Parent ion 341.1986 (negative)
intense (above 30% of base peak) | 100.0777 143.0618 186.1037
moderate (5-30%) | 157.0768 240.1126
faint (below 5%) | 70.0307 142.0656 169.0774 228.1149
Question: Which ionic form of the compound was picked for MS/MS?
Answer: [M-H]-
Question: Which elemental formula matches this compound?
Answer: C19H26N4O2
Question: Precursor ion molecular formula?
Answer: C19H25N4O2-
Question: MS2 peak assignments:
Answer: 240.1126 C14H14N3O-, 186.1037 C11H12N3-, 157.0768 C10H9N2-, 143.0618 C9H7N2-, 100.0777 C5H10NO-
Question: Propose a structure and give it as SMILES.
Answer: CC(C)(C)C(=O)NCCC(=O)NCCNc1ccc2ccccc2n1
Question: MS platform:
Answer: Bruker timsTOF Pro 2
Question: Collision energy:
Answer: 40 eV
Question: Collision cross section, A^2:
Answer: 191.0
